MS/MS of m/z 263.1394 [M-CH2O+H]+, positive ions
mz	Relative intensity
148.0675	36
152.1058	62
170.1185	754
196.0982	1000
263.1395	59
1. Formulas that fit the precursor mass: C15H20N2O4 (+1.3 ppm), C16H16N6 (-3.3 ppm), C10H21ClN6O2 (+4.2 ppm), C10H20F4N2O3 (+5.8 ppm), C15H23ClF2O (+7.3 ppm); 23 CHNOPSFCl formulas within 10 ppm
2. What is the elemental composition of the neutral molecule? C15H20N2O4
3. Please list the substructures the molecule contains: carboxylic acid, amide, piperidine
4. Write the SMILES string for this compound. O=C(O)C1CCC(C2CCN(C(=O)c3ccc[nH]3)CC2)O1
5. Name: (2R,5S)-5-[1-(1H-pyrrole-2-carbonyl)piperidin-4-yl]oxolane-2-carboxylic acid
6. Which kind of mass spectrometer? Bruker timsTOF Pro 2
7. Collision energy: 20 eV
8. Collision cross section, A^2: 153.6
